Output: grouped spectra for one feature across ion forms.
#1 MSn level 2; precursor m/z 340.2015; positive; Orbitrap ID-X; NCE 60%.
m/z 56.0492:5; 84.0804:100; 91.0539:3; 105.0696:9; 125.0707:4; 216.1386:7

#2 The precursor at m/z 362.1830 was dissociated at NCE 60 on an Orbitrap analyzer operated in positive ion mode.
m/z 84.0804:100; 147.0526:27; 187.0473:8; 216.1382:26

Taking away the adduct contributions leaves 339.1942 from 340.2015 as [M+H]+, 339.1938 from 362.1830 as [M+Na]+.
1. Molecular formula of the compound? C20H25N3O2
2. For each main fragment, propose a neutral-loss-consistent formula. from the [M+Na]+ precursor, 216.1382 C14H18NO+; 147.0526 C6H8N2NaO+; 84.0804 C5H10N+
3. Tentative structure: Cc1cc(C)nc(OC2CCCN(C(=O)CCc3ccccc3)C2)n1
